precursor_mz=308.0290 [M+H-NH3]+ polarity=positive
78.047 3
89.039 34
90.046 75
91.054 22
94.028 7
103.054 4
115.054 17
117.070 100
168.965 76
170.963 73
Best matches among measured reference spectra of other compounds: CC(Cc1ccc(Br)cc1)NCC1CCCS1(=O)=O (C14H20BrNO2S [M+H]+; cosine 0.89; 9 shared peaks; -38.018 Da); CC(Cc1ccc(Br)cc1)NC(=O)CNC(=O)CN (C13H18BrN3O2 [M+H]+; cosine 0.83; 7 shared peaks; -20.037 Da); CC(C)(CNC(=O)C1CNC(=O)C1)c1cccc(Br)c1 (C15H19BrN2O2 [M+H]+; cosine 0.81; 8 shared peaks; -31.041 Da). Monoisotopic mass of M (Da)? 324.0473. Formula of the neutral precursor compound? C14H17BrN2O2. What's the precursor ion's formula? C14H15BrNO2+. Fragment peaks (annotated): 168.965 C7H6Br+; 117.070 C9H9+; 91.054 C7H7+. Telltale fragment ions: 91.054 = benzyl/tropylium. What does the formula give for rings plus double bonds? 7. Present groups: amide; benzene ring; aryl bromide. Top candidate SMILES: CC(CNC(=O)C1CC1C(N)=O)c1ccc(Br)cc1. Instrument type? Bruker timsTOF Pro 2. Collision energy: 60 eV. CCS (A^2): 161.5.
